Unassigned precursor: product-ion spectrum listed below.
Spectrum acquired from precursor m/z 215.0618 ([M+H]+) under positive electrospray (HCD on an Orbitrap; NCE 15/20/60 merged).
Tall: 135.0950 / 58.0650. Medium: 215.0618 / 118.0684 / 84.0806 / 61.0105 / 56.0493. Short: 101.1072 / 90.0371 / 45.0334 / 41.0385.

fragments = 135.0950 C5H15N2S+; 61.0105 C2H5S+; 58.0650 C3H8N+
neutral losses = HO3P (metaphosphoric acid) to 135.0950
formula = C5H15N2O3PS
groups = primary amine, secondary amine
smiles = OP(=O)(O)SCCNCCCN
name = amifostine
